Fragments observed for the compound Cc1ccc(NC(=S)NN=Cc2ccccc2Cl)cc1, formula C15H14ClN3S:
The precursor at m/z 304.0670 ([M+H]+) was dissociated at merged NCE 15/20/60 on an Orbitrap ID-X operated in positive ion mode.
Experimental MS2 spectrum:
Strong: 304.0670 [C15H15ClN3S+] 196.9933 [C8H6ClN2S+] 138.0102 [C7H5ClN+] 108.0806 [C7H10N+]
Medium: 155.0368 [C7H8ClN2+] 140.0259 [C7H7ClN+] 139.0054 133.0758 132.0679 130.0396 93.0569 [C6H7N+] 91.0539 [C7H7+]
